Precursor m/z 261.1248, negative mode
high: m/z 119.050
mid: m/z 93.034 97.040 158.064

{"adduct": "[M-H]-", "formula": "C14H18N2O3", "fragments": "119.050 C8H7O-; 97.040 C4H5N2O-", "smiles": "CC(CO)NC(=O)NC(C)c1cc2ccccc2o1", "instrument": "Bruker timsTOF Pro 2", "collision_energy": "60 eV", "ccs": "159.4"}
